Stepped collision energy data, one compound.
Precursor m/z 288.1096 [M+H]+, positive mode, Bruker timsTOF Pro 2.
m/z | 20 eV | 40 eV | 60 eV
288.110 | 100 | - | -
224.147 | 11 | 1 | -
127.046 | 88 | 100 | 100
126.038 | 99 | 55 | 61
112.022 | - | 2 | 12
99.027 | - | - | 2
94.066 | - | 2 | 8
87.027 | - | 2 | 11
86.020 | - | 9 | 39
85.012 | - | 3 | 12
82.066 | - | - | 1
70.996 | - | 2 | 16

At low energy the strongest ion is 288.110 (C13H22NO2S2+), but at high energy 127.046 (C6H9NS+) outgrows it.
{"formula": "C13H21NO2S2", "smiles": "Cc1nc(CS(=O)(=O)CC2CCCCC2)sc1C", "name": "2-(cyclohexylmethanesulfonylmethyl)-4,5-dimethyl-1,3-thiazole"}
